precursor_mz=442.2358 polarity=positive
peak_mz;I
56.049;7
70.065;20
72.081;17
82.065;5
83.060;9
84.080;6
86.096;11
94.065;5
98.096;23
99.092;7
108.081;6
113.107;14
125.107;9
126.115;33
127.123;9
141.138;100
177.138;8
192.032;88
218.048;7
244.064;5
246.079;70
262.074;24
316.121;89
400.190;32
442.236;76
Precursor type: [M+H]+. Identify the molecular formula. C24H32ClN5O. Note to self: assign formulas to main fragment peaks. 316.121 C17H19ClN3O+; 246.079 C13H13ClN3+; 192.032 C9H7ClN3+; 141.138 C8H17N2+; 126.115 C7H14N2+. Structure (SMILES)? CC(C)N1CCN(CC#CCOC2CCN(c3ncnc4ccc(Cl)cc34)CC2)CC1. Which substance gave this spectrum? 6-chloro-4-[4-({4-[4-(propan-2-yl)piperazin-1-yl]but-2-yn-1-yl}oxy)piperidin-1-yl]quinazoline. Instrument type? Orbitrap ID-X. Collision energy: NCE 45.
